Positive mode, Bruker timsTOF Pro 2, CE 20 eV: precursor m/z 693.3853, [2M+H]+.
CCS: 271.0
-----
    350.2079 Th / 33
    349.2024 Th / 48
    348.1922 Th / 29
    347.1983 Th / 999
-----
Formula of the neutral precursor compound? C19H26N2O4.
